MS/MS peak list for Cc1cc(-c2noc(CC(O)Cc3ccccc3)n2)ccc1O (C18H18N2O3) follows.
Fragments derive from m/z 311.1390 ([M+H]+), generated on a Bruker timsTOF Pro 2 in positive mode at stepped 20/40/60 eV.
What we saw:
77.039 13
79.055 6
91.055 12
103.055 27
107.050 6
115.055 24
117.071 64
121.065 14
122.062 6
127.055 5
145.065 39
147.056 3
149.072 100
175.051 2
293.129 2
